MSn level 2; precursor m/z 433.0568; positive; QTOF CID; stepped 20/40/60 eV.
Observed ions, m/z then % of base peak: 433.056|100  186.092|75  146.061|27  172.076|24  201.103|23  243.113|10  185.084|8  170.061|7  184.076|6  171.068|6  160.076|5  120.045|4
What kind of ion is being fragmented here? [M+H]+
Anyone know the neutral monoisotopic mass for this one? 432.0485
What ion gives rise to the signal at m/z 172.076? C11H10NO+
Molecular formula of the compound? C20H18BrFN2O3
What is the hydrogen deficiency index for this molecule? 12
Structure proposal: C1CCN(C(=O)COc2ccc(Br)cc2F)CC1c1nc2ccccc2o1
Can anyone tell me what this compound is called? 1-[3-(1,3-benzoxazol-2-yl)piperidin-1-yl]-2-(4-bromo-2-fluorophenoxy)ethan-1-one
